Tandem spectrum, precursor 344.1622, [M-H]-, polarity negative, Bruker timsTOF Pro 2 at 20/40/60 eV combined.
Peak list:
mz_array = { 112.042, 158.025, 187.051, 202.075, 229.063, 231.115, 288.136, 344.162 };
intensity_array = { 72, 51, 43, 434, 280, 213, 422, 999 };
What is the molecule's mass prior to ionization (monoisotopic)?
345.1689
Best-matching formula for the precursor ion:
C18H22N3O4-
Formula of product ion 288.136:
C15H18N3O3-
What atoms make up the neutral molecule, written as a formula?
C18H23N3O4
Does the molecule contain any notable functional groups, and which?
amide; imide; benzene ring
2D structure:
c1cc(C2(CC)CCC(=O)NC2=O)ccc1NC(=O)CNC(=O)CC
